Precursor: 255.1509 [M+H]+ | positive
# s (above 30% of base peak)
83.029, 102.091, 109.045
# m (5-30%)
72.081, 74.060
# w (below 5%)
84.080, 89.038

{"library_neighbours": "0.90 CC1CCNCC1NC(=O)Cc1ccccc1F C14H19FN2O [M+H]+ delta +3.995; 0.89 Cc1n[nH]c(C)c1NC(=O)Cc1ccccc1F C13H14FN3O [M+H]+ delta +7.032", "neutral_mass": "254.1431", "formula": "C13H19FN2O2", "fragments": "109.045 C7H6F+, 102.091 C5H12NO+, 74.060 C3H8NO+", "smiles": "CCN(CCO)CC(=O)NCc1ccc(F)cc1", "instrument": "Bruker timsTOF Pro 2", "collision_energy": "60 eV", "ccs": "161.0"}
